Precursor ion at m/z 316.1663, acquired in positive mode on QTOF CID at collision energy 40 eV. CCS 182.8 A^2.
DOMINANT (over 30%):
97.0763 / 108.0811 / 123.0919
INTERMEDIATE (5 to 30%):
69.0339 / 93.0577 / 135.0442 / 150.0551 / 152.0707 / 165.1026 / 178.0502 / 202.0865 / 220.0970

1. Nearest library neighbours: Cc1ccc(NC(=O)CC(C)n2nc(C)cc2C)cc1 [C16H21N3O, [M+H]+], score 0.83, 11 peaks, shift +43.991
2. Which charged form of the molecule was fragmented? [M+H]+
3. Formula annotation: C17H21N3O3
4. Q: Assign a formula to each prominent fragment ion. 123.0919 C7H11N2+; 108.0811 C7H10N+; 97.0763 C5H9N2+
5. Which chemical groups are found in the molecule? carboxylic acid; amide; benzene ring; pyrazole
6. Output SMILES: Cc1cc(C)n(C(C)CC(=O)Nc2ccc(C(=O)O)c(C)c2)n1
